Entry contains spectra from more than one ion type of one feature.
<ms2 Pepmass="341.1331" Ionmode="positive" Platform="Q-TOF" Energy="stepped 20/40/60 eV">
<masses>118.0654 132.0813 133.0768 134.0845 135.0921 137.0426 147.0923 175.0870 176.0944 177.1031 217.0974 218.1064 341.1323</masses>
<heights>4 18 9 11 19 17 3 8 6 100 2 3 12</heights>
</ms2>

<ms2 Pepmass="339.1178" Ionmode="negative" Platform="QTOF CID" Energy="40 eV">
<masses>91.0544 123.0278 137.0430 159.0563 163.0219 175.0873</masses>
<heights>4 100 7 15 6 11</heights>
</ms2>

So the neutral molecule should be 340.1258 from 341.1331 as [M+H]+; 340.1251 from 339.1178 as [M-H]-.
Deduce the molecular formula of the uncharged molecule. C19H20N2O2S
Fragment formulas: from the [M-H]- precursor, 175.0873 C10H11N2O-, 163.0219 C9H7OS-, 159.0563 C9H7N2O-, 137.0430 C8H9S-, 123.0278 C7H7S-
Structure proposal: CC(=O)N1CCc2cc(NC(=O)CSc3ccc(C)cc3)ccc21
